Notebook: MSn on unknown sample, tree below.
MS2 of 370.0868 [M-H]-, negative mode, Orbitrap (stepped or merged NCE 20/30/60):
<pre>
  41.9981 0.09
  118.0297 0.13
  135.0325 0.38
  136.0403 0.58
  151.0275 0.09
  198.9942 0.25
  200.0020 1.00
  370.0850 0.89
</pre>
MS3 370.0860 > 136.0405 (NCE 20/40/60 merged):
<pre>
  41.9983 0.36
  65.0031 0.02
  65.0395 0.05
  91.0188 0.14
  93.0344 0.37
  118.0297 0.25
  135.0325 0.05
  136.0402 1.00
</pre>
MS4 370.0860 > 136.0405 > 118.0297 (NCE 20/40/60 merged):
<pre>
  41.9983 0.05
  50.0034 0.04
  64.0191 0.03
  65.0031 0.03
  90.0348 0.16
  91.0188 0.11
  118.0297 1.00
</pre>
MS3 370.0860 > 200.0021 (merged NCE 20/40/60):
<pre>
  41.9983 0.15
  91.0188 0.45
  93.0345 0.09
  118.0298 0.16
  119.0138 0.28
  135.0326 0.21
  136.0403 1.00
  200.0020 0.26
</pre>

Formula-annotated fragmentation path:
C18H16N3O4S- -(C11H10N2O2S)-> C7H6NO2- -(H2O)-> C7H4NO-
C18H16N3O4S- -(C11H10N2)-> C7H6NO4S-
Formula: C18H17N3O4S
Annotated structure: NC(=O)c1cc(S(=O)(=O)Nc2ccc3cc(C4CC4)[nH]c3c2)ccc1O
What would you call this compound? CD73-IN-1
